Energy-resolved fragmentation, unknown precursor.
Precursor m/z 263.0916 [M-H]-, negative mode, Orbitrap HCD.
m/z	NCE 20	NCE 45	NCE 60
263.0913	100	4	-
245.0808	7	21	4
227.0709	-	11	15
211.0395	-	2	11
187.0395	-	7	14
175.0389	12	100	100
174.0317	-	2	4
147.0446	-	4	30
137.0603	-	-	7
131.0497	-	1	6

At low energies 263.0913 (C14H15O5-) dominates the spectrum; 175.0389 (C10H7O3-) does so at high energies.
fragments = 245.0808 C14H13O4-; 227.0709 C14H11O3-; 211.0395 C13H7O3-; 187.0395 C11H7O3-; 175.0389 C10H7O3-; 147.0446 C9H7O2-
formula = C14H16O5
class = Phenylpropanoids and polyketides / Coumarins and derivatives
np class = Shikimates and Phenylpropanoids > Coumarins
smiles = CC(C)(O)C(O)Cc1cc2ccc(=O)oc2cc1O
name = (+)-Peusedanol
